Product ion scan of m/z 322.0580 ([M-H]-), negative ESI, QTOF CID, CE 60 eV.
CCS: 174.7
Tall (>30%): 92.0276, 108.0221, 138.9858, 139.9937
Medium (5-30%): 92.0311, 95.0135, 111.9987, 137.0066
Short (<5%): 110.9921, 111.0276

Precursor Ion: C15H16NO3S2-
Formula: C15H17NO3S2
Smiles: c1cc(S(=O)CC(=O)NCc2ccc(CC)s2)ccc1O
Name: N-[(5-ethylthiophen-2-yl)methyl]-2-(4-hydroxybenzenesulfinyl)acetamide
